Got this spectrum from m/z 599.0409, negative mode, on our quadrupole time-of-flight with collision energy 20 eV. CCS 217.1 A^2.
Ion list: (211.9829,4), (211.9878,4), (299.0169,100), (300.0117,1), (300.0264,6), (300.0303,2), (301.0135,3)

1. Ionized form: [2M-H]-
2. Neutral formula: C11H12N2O4S2
3. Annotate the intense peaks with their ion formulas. 299.0169 C11H11N2O4S2-
